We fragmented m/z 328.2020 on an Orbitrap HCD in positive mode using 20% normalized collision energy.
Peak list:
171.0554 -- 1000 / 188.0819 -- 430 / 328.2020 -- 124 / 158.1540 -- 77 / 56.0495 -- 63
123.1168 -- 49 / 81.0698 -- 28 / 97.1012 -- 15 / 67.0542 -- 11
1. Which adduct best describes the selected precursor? [M+H]+
2. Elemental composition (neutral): C19H25N3O2
3. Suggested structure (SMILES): CC(C)CC1CC(NC(=O)c2cn[nH]c2-c2ccccc2)CCO1
